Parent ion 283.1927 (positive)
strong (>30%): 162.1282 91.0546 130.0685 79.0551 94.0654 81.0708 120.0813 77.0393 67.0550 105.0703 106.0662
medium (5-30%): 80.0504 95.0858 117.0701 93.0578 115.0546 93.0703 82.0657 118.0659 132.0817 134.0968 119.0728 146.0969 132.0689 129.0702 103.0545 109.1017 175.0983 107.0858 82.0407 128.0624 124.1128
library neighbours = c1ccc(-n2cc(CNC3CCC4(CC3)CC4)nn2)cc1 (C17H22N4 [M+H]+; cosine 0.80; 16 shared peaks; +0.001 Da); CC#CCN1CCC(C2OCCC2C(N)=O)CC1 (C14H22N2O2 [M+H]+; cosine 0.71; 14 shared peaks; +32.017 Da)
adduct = [M+H]+
formula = C17H22N4
precursor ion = C17H23N4+
diagnostic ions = 77.0393 = phenyl
rdbe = 9
groups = secondary amine; benzene ring
smiles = C1CCCC12CC(NCc1cn(-c3ccccc3)nn1)C2
instrument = Bruker timsTOF Pro 2
collision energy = 40 eV
ccs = 176.2
